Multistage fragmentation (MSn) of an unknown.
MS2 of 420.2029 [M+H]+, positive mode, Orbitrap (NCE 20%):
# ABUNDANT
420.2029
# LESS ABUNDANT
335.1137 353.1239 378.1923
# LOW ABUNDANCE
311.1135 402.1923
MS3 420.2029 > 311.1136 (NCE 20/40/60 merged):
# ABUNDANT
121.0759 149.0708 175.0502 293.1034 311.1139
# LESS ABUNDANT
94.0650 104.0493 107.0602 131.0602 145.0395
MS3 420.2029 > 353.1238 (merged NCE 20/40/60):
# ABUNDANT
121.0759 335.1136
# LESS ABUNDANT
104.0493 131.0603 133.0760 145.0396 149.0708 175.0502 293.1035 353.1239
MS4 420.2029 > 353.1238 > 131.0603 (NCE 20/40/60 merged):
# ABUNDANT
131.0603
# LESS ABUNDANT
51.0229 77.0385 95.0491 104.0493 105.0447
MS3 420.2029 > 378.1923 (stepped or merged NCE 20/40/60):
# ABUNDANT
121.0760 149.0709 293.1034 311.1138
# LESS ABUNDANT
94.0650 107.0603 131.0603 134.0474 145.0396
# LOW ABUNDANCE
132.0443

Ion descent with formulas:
C23H26N5O3+ -(C2H2O)-> C21H24N5O2+
1. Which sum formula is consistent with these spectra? C23H25N5O3
2. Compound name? N-(4-ACETAMIDOPHENYL)-2-[3-(PIPERIDINE-1-CARBONYL)-1H-INDAZOL-1-YL]ACETAMIDE
3. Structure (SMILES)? CC(=O)Nc1ccc(NC(=O)Cn2nc(C(=O)N3CCCCC3)c3ccccc32)cc1
